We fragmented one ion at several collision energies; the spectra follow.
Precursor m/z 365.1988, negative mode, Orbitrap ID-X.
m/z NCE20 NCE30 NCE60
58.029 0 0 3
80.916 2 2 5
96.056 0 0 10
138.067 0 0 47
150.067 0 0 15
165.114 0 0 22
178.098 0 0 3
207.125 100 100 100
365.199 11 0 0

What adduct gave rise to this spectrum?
[M-H]-
Which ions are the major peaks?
207.125 C10H15N4O-, 165.114 C8H13N4-, 150.067 C7H8N3O-, 138.067 C6H8N3O-
Which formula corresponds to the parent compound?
C21H26N4O2
Which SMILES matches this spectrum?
CC(=O)Nc1cn[nH]c1C1CCCN(C(=O)C2CCCc3ccccc32)C1
